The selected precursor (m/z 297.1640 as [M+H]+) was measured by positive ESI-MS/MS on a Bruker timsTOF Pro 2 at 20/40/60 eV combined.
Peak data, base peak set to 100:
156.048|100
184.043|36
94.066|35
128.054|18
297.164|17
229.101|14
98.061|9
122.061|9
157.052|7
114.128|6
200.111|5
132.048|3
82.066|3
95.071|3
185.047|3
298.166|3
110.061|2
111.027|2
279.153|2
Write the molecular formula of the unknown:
C15H24N2O2S
What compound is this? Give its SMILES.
CCN(C(=O)C1CSC2(C)CCC(=O)N12)C1CCCC1
